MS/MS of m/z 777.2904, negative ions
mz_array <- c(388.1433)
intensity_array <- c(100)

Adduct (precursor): [2M-H]-
So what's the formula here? C20H24ClN3O3
Instrument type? Bruker timsTOF Pro 2
Collision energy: 40 eV
Collision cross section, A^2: 274.6
